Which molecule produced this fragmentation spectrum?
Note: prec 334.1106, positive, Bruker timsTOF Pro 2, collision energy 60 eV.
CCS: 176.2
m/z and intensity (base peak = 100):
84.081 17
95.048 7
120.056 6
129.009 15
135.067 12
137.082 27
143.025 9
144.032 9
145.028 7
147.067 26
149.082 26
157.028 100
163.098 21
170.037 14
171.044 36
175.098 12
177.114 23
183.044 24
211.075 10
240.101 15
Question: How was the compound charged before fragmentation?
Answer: [M+H]+
Question: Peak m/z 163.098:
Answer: C8H11N4+
Question: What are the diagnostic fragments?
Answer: 84.081 = tetrahydropyridinium (piperidine type)
Question: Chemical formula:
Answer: C12H20ClN5O2S
Question: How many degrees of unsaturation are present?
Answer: 5
Question: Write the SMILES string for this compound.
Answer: CCN(C1CCN(c2ncnc(N)c2Cl)CC1)S(C)(=O)=O
Question: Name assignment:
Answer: N-[1-(6-amino-5-chloropyrimidin-4-yl)piperidin-4-yl]-N-ethylmethanesulfonamide
